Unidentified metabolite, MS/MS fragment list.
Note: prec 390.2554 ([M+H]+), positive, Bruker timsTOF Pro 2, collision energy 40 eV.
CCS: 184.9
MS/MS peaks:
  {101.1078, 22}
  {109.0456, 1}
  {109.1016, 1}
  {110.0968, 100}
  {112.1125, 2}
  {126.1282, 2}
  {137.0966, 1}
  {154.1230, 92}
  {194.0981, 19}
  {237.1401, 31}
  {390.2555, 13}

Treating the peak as [M+H]+ leaves a neutral of 390.2554 - 1.0073 = 389.2481 Da.
Elemental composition C22H32FN3O2 (+0.7 ppm, RDBE 8), picked from 33 formulas within 10 ppm.
Diagnostic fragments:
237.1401 C13H18FN2O+, loss of C9H15NO
194.0981 C11H13FNO+, loss of C11H20N2O
154.1230 C9H16NO+, loss of C13H17FN2O
110.0968 C7H12N+, loss of C15H21FN2O2
101.1078 C5H13N2+, loss of C17H20FNO2
Here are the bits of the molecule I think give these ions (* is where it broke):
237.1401 *N1CCCN(C(=O)Cc2cccc(F)c2)CC1
154.1230 *C(=O)CC(C)C1CCCNC1
110.0968 *C(C)C1CCCNC1
101.1078 *N1CCCN(*)CC1
What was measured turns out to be CC(CC(=O)N1CCCN(C(=O)Cc2cccc(F)c2)CC1)C1CCCNC1, i.e. C22H32FN3O2.
